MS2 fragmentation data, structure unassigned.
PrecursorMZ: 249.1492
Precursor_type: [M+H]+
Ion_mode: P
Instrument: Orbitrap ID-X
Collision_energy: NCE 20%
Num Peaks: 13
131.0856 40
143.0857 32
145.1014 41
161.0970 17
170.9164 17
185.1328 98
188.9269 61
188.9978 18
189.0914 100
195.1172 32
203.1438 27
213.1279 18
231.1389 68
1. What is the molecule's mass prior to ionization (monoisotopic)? 248.1412
2. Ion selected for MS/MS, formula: C15H21O3+
3. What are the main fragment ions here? 231.1389 C15H19O2+; 189.0914 C12H13O2+; 185.1328 C14H17+
4. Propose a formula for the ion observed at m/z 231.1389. C15H19O2+
5. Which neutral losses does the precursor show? H2O (water) to 231.1389
6. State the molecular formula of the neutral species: C15H20O3
7. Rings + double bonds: 6
8. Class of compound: Prenol lipids / Terpene lactones
9. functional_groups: lactone, epoxide
10. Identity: Arteannuin B
11. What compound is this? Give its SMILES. C=C1C(=O)OC23C1CCC(C)C2CCC1(C)OC13
12. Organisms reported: Artemisia annua, Artemisia carvifolia, Artemisia apiacea
